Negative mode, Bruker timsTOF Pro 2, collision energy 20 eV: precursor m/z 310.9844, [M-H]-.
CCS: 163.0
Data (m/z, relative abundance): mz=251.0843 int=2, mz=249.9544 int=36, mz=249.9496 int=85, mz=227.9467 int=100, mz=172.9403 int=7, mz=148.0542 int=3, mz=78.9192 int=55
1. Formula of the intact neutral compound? C12H10BrFN2O2
2. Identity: N-[(5-bromo-2-fluorophenyl)methyl]-3-methyl-1,2-oxazole-5-carboxamide
3. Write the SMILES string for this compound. Cc1cc(C(=O)NCc2cc(Br)ccc2F)on1
